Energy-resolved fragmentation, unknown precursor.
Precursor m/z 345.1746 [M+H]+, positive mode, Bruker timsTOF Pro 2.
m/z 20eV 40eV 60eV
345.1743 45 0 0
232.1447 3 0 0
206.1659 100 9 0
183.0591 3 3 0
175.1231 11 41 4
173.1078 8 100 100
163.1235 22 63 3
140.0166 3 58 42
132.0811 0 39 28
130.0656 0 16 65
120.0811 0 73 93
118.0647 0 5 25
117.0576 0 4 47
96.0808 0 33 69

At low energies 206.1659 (C12H20N3+) dominates the spectrum; 173.1078 (C11H13N2+) does so at high energies.
FRAGMENTS: 206.1659 C12H20N3+; 175.1231 C11H15N2+; 173.1078 C11H13N2+; 163.1235 C10H15N2+; 140.0166 C6H6NOS+; 132.0811 C9H10N+; 130.0656 C9H8N+; 120.0811 C8H10N+
FORMULA: C18H24N4OS
SMILES: Cc1cscc1NC(=O)N(C)CC1CCN(C)C1c1cccnc1
